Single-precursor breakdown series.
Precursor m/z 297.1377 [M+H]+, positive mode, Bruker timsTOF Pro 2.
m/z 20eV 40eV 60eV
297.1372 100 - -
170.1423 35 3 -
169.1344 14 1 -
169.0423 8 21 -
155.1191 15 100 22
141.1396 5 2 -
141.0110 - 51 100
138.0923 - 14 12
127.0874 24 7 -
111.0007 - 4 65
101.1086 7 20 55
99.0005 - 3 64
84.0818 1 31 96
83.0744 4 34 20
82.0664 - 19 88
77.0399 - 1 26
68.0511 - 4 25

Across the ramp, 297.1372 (C15H22ClN2O2+) is the base peak at the low end and 141.0110 (C7H6ClO+) at the high end.
Which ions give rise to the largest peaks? 170.1423 C9H18N2O+, 169.1344 C9H17N2O+, 169.0423 C9H10ClO+, 155.1191 C8H15N2O+, 141.0110 C7H6ClO+, 138.0923 C8H12NO+, 127.0874 C6H11N2O+, 111.0007 C6H4Cl+
What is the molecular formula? C15H21ClN2O2
Give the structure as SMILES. CCC(Oc1ccccc1Cl)C(=O)N1CCC(CN)C1
